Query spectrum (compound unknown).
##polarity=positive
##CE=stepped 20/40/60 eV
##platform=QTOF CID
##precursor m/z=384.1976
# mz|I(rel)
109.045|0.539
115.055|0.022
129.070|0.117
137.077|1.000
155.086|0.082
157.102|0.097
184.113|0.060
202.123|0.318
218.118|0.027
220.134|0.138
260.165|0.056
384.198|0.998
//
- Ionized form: [M+H]+
- Candidate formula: C23H26FNO3
- What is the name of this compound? 2-({1-[2-(4-fluorophenyl)-2-methylpropanoyl]piperidin-4-yl}methyl)benzoic acid
- Structural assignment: CC(C)(C(=O)N1CCC(Cc2ccccc2C(=O)O)CC1)c1ccc(F)cc1
